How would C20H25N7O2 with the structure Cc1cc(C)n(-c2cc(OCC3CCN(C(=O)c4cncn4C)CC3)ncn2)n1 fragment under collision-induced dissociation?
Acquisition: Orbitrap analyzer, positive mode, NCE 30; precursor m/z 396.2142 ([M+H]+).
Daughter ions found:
[
    109.039 [95%] "C5H5N2O+"
    191.093 [7%] "C9H11N4O+"
    206.129 [100%] "C11H16N3O+"
    396.215 [3%] "C20H26N7O2+"
]
